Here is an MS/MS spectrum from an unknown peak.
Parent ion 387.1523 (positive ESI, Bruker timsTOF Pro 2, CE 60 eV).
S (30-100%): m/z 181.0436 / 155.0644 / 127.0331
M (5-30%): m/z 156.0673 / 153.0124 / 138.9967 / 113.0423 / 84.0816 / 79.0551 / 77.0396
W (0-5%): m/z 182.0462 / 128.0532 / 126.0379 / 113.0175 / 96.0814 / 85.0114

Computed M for [M+H]+: 387.1523 - 1.0073 = 386.1450
Within 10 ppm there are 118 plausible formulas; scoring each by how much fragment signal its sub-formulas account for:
C24H22N2OS -0.7 ppm, 100%
C18H21F3N2O4 -0.8 ppm, 100%
C16H26N4O3S2 +1.0 ppm, 100%
Coverage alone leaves C16H26N4O3S2 and C24H22N2OS tied. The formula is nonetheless C16H26N4O3S2 (+1.0 ppm, RDBE 6).
The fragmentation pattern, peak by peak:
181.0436 C8H9N2OS+, loss of C8H18N2O2S
155.0644 C7H11N2S+, loss of C9H16N2O3S
153.0124 C6H5N2OS+, loss of C10H22N2O2S
138.9967 C5H3N2OS+, loss of C11H24N2O2S
127.0331 C5H7N2S+, loss of C11H20N2O3S
113.0175 C4H5N2S+, loss of C12H22N2O3S
84.0816 C5H10N+, loss of C11H17N3O3S2; tetrahydropyridinium (piperidine type)
Substructure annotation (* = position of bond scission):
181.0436 *C(=O)Nc1nc2c(s1)CCCC2
155.0644 *Nc1nc2c(s1)CCCC2
84.0816 *C1CCN(*)CC1
Record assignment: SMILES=CCCS(=O)(=O)N1CCC(NC(=O)Nc2nc3c(s2)CCCC3)CC1; formula=C16H26N4O3S2
